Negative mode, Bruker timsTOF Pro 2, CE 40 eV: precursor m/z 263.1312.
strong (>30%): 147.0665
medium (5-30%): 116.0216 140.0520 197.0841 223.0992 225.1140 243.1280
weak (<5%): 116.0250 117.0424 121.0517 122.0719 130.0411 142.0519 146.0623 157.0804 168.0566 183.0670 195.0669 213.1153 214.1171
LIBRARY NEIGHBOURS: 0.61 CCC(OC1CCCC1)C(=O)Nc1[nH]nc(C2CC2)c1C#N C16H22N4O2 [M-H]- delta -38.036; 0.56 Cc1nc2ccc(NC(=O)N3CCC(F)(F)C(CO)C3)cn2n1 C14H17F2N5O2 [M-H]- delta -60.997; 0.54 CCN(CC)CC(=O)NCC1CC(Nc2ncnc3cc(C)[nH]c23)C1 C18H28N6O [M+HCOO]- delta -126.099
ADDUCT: [M-H]-
NEUTRAL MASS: 264.1386
CANDIDATE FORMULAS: C13H17FN4O (-0.6 ppm), C8H17F5N4 (+4.3 ppm), C11H22FN2O2P (-6.9 ppm), C12H22ClFN2O (-7.5 ppm), C13H22F2OS (+9.6 ppm); 14 CHNOPSFCl formulas within 10 ppm
FORMULA: C13H17FN4O
SMILES: Cc1nnc(N2CCCC(F)(CO)C2)c(C#N)c1C
